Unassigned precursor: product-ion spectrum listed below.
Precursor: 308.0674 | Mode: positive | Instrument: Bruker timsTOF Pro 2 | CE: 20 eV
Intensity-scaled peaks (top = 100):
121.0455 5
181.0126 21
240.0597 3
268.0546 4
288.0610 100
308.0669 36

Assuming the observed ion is [M+H]+, M is 308.0674 - 1.0073 = 307.0601 Da.
Accurate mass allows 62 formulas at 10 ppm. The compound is C14H11F2N3OS (+3.4 ppm, 10 rings plus double bonds).
Annotated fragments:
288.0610 C14H11FN3OS+, loss of hydrogen fluoride (FH)
268.0546 C14H10N3OS+, loss of F2H2
Q: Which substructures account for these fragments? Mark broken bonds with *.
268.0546 *C(*)Oc1ccccc1-c1csc(-c2cnn(C)c2)n1
Hence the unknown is c1ccc(-c2csc(-c3cnn(C)c3)n2)c(OC(F)F)c1, corresponding to C14H11F2N3OS.
